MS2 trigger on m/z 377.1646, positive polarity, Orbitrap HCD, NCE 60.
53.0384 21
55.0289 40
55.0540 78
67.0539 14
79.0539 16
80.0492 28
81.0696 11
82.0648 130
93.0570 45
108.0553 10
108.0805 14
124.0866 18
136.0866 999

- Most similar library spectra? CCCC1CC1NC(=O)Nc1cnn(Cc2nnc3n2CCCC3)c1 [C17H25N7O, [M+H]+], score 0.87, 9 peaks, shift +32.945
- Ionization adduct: [M+H]+
- Which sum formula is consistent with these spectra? C16H18F2N8O
- Determine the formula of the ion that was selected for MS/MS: C16H19F2N8O+
- Note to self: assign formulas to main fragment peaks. 136.0866 C7H10N3+, 55.0540 C4H7+
- SMILES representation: c1(Cn2cc(NC(=O)c3ccnn3CC(F)F)cn2)nnc2n1CCCC2
